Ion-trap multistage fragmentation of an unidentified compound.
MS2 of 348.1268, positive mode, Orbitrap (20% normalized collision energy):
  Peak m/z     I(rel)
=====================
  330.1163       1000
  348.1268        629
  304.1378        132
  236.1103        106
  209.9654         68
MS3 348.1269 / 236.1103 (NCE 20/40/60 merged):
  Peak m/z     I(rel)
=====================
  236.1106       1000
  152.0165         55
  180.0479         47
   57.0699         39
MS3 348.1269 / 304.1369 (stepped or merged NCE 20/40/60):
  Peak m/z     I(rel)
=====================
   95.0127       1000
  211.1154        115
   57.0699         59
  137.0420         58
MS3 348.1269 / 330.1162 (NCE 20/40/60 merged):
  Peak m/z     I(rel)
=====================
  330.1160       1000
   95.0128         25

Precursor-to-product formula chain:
C18H22NO4S+, minus C5H4O3 gives C13H18NOS+
C18H22NO4S+, minus CO2 gives C17H22NO2S+
C18H22NO4S+, minus H2O gives C18H20NO3S+
adduct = [M+H]+
formula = C18H21NO4S
smiles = CC(C)(C)C1CCc2c(sc(NC(=O)c3ccco3)c2C(=O)O)C1
name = CaCCinh-A01
